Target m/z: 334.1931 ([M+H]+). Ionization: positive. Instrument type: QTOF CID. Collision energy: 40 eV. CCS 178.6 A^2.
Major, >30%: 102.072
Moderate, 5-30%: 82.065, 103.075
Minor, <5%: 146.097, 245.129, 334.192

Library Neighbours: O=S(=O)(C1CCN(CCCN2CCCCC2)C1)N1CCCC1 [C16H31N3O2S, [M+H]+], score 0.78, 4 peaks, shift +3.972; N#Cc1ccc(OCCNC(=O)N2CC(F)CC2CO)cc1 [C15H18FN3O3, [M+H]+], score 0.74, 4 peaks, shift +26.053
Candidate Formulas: C11H24FN9S (-0.4 ppm), C9H26F2N7O2P (+1.4 ppm), C18H24FN3O2 (+1.7 ppm), C15H25F6N (-9.9 ppm); 27 CHNOPSFCl formulas within 10 ppm
Formula: C18H24FN3O2
Fragments: 102.072 C5H9FN+, 82.065 C5H8N+
Smiles: NC(=O)C1(c2ccccc2)CCN(C(=O)CCN2CCC(F)C2)C1
Name: 1-[3-(3-fluoropyrrolidin-1-yl)propanoyl]-3-phenylpyrrolidine-3-carboxamide
